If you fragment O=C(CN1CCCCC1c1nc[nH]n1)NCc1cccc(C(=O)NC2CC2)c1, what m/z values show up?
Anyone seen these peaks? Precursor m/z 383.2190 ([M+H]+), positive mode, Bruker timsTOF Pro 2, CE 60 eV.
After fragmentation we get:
(80.050,4) <C5H6N+>
(81.057,4) <C5H7N+>
(91.055,3) <C7H7+>
(94.066,17) <C6H8N+>
(96.081,100) <C6H10N+>
(119.050,9) <C8H7O+>
(122.071,7) <C6H8N3+>
(129.071,2)
(136.088,9) <C7H10N3+>
(145.066,5) <C10H9O+>
(165.114,13) <C8H13N4+>
(257.129,3) <C15H17N2O2+>
CCS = 193.1
